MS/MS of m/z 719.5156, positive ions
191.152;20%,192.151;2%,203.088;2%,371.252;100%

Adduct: [2M+Na]+
Formula: C18H32N6O
Groups: tertiary amine; urea
Smiles: CC(C)(C)n1ncnc1CNC(=O)N1CCCN(C2CCCC2)CC1
Name: N-[(1-tert-butyl-1H-1,2,4-triazol-5-yl)methyl]-4-cyclopentyl-1,4-diazepane-1-carboxamide
Instrument: Bruker timsTOF Pro 2
Collision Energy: 40 eV
Ccs: 275.4
